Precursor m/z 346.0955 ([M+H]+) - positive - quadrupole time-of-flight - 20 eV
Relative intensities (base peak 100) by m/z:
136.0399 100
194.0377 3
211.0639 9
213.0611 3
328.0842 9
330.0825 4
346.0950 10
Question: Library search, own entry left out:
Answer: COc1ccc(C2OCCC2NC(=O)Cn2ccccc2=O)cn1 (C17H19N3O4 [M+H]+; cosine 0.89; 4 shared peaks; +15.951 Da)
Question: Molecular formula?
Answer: C17H16ClN3O3
Question: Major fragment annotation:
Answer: 328.0842 C17H15ClN3O2+, 211.0639 C10H12ClN2O+, 136.0399 C7H6NO2+
Question: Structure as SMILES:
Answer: O=C1C(NC(=O)c2c[nH]c(=O)cc2C)CCN1c1ccccc1Cl
